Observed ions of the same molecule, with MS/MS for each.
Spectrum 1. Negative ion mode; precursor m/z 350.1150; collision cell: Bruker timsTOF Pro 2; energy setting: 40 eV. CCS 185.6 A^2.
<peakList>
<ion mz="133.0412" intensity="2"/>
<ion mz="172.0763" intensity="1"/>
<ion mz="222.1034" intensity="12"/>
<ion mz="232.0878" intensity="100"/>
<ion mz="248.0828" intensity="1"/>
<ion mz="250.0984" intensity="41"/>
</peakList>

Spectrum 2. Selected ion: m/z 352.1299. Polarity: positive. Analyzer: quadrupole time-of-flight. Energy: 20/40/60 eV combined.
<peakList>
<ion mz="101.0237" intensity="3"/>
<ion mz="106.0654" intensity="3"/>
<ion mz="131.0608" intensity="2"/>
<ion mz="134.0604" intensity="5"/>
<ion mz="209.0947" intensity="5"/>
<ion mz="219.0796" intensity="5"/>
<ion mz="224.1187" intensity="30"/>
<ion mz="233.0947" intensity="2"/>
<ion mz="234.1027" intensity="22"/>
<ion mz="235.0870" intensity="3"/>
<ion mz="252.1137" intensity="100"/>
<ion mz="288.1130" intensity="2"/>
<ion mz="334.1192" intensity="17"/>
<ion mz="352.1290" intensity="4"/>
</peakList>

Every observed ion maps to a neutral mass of 351.1223 from 350.1150 as [M-H]-; 351.1226 from 352.1299 as [M+H]+.
Formula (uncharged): C19H17N3O4
For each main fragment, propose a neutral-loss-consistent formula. from the [M+H]+ precursor, 334.1192 C19H16N3O3+, 252.1137 C15H14N3O+, 234.1027 C15H12N3+, 224.1187 C14H14N3+, 134.0604 C8H8NO+
Best-matching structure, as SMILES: Cc1ccc(-c2nc3ccccc3nc2O)c(NC(=O)CCC(=O)O)c1
Which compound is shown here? 3-{[2-(3-hydroxyquinoxalin-2-yl)-5-methylphenyl]carbamoyl}propanoic acid
